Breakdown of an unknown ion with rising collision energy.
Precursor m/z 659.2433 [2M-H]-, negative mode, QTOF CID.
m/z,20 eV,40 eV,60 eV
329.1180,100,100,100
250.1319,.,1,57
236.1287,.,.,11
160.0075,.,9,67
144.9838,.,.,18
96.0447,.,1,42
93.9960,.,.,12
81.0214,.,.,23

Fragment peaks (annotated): 236.1287 C13H18NO3-, 160.0075 C5H6NO3S-, 96.0447 C5H6NO-, 93.9960 CH4NO2S-. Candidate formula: C14H22N2O5S. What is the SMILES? CNS(=O)(=O)c1ccc(C(=O)NC2CC(C)(C)OC2(C)C)o1.
